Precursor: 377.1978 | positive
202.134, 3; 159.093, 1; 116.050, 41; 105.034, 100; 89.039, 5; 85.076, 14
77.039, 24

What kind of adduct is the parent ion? [M+H]+
Candidate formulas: C13H26FN8O2P (+1.3 ppm), C22H24N4O2 (+1.6 ppm), C12H27F3N6O2S (+9.8 ppm); 71 CHNOPSFCl formulas within 10 ppm
Which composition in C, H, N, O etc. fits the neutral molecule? C22H24N4O2
What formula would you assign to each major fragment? 116.050 C8H6N+; 105.034 C7H5O+; 77.039 C6H5+
Telltale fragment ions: 105.034 = benzoyl, 77.039 = phenyl
Predicted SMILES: CC(NC(=O)c1ccccc1)C(=O)N1CCN(Cc2ccc(C#N)cc2)CC1
Library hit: N-[(2S)-1-{4-[(4-cyanophenyl)methyl]piperazin-1-yl}-1-oxopropan-2-yl]benzamide
MS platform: Bruker timsTOF Pro 2
CE: 60 eV
Collision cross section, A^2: 191.7
